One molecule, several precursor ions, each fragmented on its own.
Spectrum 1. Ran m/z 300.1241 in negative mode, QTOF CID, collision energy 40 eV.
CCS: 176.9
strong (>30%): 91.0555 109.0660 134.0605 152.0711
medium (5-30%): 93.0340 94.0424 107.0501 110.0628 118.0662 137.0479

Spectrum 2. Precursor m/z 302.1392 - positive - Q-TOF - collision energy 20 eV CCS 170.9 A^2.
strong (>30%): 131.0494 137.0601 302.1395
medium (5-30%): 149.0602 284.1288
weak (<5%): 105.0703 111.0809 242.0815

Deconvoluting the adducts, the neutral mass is 301.1314 from 300.1241 as [M-H]-; 301.1319 from 302.1392 as [M+H]+.
Question: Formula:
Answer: C17H19NO4
Question: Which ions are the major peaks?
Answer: from the [M+H]+ precursor, 284.1288 C17H18NO3+, 149.0602 C9H9O2+, 137.0601 C8H9O2+, 131.0494 C9H7O+
Question: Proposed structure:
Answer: CC(C)c1occc1C(=O)NCCc1ccc(C(=O)O)cc1
Question: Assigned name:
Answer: 4-(2-{[2-(propan-2-yl)furan-3-yl]formamido}ethyl)benzoic acid
